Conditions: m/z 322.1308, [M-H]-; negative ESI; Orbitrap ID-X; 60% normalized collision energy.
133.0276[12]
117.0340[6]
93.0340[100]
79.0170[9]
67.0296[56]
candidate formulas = C17H17N5O2 (-0.5 ppm), C9H19ClFN9O (-1.3 ppm), C14H26FNO2S2 (-2.5 ppm), C11H23Cl2N7 (-3.5 ppm), C16H21NO6 (+3.7 ppm); 17 CHNOPSFCl formulas within 5 ppm
formula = C17H17N5O2
fragments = 133.0276 C6H3N3O-; 93.0340 C6H5O-; 79.0170 C3HN3-; 67.0296 C3H3N2-
smiles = N#Cc1nc(COc2ccccc2)oc1NCCCn1ccnc1
name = 5-{[3-(1H-imidazol-1-yl)propyl]amino}-2-(phenoxymethyl)-1,3-oxazole-4-carbonitrile
